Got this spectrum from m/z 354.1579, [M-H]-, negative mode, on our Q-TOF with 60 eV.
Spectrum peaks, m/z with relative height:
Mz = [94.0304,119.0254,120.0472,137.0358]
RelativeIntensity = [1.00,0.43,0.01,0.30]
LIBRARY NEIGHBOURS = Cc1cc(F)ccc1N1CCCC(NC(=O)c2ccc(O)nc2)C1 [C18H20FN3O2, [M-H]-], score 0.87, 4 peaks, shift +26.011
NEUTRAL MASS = 355.1644
CANDIDATE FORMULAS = C18H21N5O3 (+2.1 ppm), C13H21F4N5O2 (+5.7 ppm), C15H27F2NO4S (+6.4 ppm), C11H26N5O6P (+8.7 ppm), C23H21N3O (-9.3 ppm); 45 CHNOPSFCl formulas within 10 ppm
FORMULA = C18H21N5O3
SMILES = O=C(NCCC(=O)N1CCN(c2ccccn2)CC1)c1ccc(O)nc1
NAME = 6-hydroxy-N-{3-oxo-3-[4-(pyridin-2-yl)piperazin-1-yl]propyl}pyridine-3-carboxamide
